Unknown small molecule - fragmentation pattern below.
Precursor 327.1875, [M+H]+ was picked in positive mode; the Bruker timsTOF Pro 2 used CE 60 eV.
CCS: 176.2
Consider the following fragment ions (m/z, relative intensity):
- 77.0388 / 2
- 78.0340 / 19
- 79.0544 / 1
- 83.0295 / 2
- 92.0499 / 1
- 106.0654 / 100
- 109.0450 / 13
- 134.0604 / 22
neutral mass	326.1794
fragments	134.0604 C8H8NO+; 106.0654 C7H8N+; 78.0340 C5H4N+
formula	C20H23FN2O
rdbe	10
smiles	O=C(CCc1ccccn1)NCC1(c2ccc(F)cc2)CCCC1
